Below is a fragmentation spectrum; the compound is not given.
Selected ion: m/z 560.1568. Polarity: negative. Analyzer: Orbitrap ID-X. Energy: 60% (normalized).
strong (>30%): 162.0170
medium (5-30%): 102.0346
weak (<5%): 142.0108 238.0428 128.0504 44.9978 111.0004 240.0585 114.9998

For [M+HCOO]- the neutral molecule weighs 560.1568 - 44.9982 = 515.1586.
Formula: C27H25ClF3N3O2, -0.3 ppm, RDBE 15 (one of 206 candidates at 5 ppm).
Identify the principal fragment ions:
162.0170 C6H3F3NO-, loss of C22H23ClN2O3
142.0108 C6H2F2NO-, loss of C22H24ClFN2O3
102.0346 C7H4N-, loss of C21H22ClF3N2O4
Pretty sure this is CC(NC(=O)C(C)(C)Oc1ccc(C(F)(F)F)cn1)C(Cc1ccc(Cl)cc1)c1cccc(C#N)c1 - formula checks out as C27H25ClF3N3O2.
